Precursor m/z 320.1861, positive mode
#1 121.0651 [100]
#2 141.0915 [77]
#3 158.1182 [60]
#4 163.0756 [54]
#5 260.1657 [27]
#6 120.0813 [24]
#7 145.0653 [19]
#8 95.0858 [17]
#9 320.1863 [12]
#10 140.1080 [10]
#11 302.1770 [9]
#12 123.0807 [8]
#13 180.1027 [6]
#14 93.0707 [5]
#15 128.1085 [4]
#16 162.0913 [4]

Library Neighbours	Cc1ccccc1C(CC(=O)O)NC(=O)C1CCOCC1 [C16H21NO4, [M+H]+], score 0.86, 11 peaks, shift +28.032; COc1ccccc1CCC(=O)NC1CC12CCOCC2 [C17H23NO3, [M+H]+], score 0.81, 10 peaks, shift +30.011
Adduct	[M+H]+
Neutral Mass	319.1784
Formula	C18H25NO4
Precursor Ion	C18H26NO4+
Fragments	158.1182 C8H16NO2+, 141.0915 C8H13O2+, 121.0651 C8H9O+
Groups	carboxylic acid; amide; benzene ring
Smiles	Cc1ccccc1C(CC(=O)O)NC(=O)CCC1CCOCC1
Instrument	Bruker timsTOF Pro 2
Collision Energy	20 eV
Ccs	177.2
